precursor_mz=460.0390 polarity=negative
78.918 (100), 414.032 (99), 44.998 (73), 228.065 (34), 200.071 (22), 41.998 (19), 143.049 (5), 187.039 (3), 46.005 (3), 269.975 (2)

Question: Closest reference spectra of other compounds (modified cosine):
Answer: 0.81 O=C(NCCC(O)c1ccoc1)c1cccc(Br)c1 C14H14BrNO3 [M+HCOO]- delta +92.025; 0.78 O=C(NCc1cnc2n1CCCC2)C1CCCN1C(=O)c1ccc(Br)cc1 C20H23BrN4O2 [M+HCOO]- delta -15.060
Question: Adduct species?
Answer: [M+HCOO]-
Question: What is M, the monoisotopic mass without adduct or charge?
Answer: 415.0419
Question: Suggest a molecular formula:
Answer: C20H18BrNO4
Question: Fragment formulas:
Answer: 414.032 C20H17BrNO4-, 228.065 C13H10NO3-, 78.918 Br-
Question: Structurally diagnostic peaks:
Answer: 78.918 = bromide, 41.998 = cyanate
Question: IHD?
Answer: 12
Question: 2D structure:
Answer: COc1ccc(Br)c(C(=O)NCC(O)c2ccc(-c3ccco3)cc2)c1
Question: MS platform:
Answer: Orbitrap ID-X, MSn scans merged into one pseudo-MS2
Question: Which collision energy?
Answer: NCE 15/20/40/60 merged
